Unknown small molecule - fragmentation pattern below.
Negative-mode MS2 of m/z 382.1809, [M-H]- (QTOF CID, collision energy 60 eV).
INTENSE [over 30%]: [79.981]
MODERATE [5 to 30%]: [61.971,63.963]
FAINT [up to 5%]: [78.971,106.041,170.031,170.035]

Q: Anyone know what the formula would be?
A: C18H29N3O4S
Q: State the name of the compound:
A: 2-methyl-N-[4-methyl-2-(morpholin-4-yl)pentyl]-5-sulfamoylbenzamide
Q: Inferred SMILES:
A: Cc1ccc(S(N)(=O)=O)cc1C(=O)NCC(CC(C)C)N1CCOCC1
